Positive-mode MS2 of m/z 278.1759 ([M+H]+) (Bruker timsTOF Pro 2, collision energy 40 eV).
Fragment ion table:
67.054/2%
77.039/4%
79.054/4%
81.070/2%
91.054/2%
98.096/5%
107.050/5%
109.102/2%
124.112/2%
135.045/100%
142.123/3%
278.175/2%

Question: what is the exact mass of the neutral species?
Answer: 277.1678
Question: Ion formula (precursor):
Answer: C16H24NO3+
Question: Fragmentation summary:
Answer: 135.045 C8H7O2+; 107.050 C7H7O+; 98.096 C6H12N+
Question: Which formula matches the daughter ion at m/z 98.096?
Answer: C6H12N+
Question: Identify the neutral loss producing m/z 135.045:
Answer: C8H17NO
Question: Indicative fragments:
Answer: 91.054 = benzyl/tropylium; 77.039 = phenyl
Question: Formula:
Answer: C16H23NO3
Question: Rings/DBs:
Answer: 6
Question: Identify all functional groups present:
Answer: carboxylic acid, alcohol, tertiary amine, benzene ring, piperidine
Question: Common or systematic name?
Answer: 3-{[2-(2-hydroxyethyl)-3-methylpiperidin-1-yl]methyl}benzoic acid
Question: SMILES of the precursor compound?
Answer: CC1CCCN(Cc2cccc(C(=O)O)c2)C1CCO
